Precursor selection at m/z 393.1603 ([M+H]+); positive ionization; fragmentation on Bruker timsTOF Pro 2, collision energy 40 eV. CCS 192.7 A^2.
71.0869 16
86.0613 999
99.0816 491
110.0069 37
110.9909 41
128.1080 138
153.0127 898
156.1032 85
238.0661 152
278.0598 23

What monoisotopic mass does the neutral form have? 392.1518. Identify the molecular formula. C18H24N4O4S. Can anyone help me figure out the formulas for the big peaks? 156.1032 C8H14NO2+, 153.0127 C6H5N2OS+, 128.1080 C7H14NO+, 99.0816 C6H11O+, 86.0613 C4H8NO+. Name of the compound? 3,3-dimethyl-N-(2-oxo-2-{3-[5-(thiophen-2-yl)-1,3,4-oxadiazol-2-yl]morpholin-4-yl}ethyl)butanamide. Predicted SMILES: CC(C)(C)CC(=O)NCC(=O)N1CCOCC1c1nnc(-c2cccs2)o1.
